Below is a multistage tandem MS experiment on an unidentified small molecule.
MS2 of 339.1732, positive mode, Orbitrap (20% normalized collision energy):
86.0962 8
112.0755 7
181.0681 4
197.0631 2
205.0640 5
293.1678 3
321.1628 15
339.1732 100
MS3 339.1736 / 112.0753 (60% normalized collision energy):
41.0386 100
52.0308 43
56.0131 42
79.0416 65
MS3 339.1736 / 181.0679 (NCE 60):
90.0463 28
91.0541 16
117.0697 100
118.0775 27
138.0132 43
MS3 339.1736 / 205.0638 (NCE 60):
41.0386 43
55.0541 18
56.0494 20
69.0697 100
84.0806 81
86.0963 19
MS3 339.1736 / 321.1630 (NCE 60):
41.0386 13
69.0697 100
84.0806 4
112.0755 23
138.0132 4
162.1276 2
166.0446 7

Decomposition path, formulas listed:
C17H27N2O3S+, minus C11H17NO2S gives C6H10NO+
C17H27N2O3S+, minus C7H14N2O2 gives C10H13OS+
C17H27N2O3S+, minus C10H14 gives C7H13N2O3S+
C17H27N2O3S+, minus H2O gives C17H25N2O2S+
1. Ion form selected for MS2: [M+H]+
2. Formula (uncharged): C17H26N2O3S
3. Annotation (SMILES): CC(C)(C)c1ccc(S(=O)(=O)NCC(=O)N2CCCCC2)cc1
